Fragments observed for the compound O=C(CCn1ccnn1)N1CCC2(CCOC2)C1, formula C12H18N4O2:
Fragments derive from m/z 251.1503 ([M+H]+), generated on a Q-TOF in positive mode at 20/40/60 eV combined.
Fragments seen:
mid [5-30%] at m/z 251.1493 223.1446 154.0845 111.0810 81.0700 79.0549.
high [above 30% of base peak] at m/z 182.1183.
Ion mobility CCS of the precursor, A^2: 162.2
